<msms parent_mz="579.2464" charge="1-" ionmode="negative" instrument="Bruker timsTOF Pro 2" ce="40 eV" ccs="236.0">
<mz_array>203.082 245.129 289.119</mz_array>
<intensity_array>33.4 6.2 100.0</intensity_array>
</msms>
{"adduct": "[2M-H]-", "formula": "C15H18N2O4", "fragments": "289.119 C15H17N2O4-; 245.129 C14H17N2O2-; 203.082 C11H11N2O2-", "rdbe": "8", "name": "3-{[2-oxo-1-(propan-2-yl)pyrrolidin-3-yl]carbamoyl}benzoic acid", "smiles": "CC(C)N1CCC(NC(=O)c2cccc(C(=O)O)c2)C1=O"}
